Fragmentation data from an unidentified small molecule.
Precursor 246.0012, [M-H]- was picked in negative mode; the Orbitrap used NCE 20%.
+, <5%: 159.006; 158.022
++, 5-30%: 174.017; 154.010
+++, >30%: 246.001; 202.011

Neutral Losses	CO2 (carbon dioxide) to 202.011
Formula	C9H4F3NO4
Smiles	OC(=O)c1cc2c(C(F)(F)F)cc(=O)[nH]c2o1
